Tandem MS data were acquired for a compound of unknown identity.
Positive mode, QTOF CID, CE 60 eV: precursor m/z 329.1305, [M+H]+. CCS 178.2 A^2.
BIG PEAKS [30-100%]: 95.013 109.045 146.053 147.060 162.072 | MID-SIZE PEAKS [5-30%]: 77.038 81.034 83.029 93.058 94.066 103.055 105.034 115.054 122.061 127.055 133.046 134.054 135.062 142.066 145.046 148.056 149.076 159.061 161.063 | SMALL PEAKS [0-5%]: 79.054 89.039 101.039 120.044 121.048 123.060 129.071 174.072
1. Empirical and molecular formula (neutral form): C18H17FN2O3
2. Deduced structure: OC1CC(c2cccc(F)c2)N(Cc2cc(-c3ccco3)on2)C1
